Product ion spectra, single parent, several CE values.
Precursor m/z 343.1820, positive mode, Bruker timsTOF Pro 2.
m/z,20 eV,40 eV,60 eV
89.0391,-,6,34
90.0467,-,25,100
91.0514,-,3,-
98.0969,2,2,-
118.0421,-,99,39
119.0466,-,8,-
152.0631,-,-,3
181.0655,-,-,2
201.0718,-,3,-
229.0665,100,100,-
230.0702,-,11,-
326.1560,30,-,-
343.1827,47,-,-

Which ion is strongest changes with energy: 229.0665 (C14H10FO2+) at the low end, 90.0467 (C7H6+) at the high end.
adduct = [M+H]+
fragments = 326.1560 C20H21FNO2+; 229.0665 C14H10FO2+; 90.0467 C7H6+; 89.0391 C7H5+
formula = C20H23FN2O2
smiles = CC1CC(N)CCN1C(=O)c1cccc(COc2cccc(F)c2)c1
